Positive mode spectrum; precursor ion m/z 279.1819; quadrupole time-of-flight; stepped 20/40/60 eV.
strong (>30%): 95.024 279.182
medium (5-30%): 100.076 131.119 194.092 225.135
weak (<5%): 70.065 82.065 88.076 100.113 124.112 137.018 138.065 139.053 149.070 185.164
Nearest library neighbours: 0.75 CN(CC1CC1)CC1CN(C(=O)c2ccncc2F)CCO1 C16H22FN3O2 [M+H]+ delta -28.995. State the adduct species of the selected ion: [M+H]+. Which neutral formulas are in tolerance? C14H22N4O2 (+1.2 ppm), C11H23FN4O3 (-2.9 ppm), C14H30OS2 (+2.9 ppm), C9H23ClN8 (+4.3 ppm); 7 CHNOPSFCl formulas within 10 ppm. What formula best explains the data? C14H22N4O2. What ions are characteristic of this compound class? 100.076 = methylene-morpholinium. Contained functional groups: amide, tertiary amine, morpholine, pyrazole. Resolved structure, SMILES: c1(C(=O)N2CCOC(CN(C)CC3CC3)C2)cn[nH]c1. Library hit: (cyclopropylmethyl)(methyl){[4-(1H-pyrazole-4-carbonyl)morpholin-2-yl]methyl}amine.
